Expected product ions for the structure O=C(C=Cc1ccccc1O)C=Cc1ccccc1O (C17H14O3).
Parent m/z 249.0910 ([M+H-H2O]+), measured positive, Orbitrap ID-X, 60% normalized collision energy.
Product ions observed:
77.038 | 11 C6H5+
91.054 | 10 C7H7+
95.049 | 54 C6H7O+
103.054 | 81 C8H7+
115.054 | 10 C9H7+
131.049 | 100 C9H7O+
178.078 | 19
202.078 | 24 C16H10+
249.092 | 9 C17H13O2+
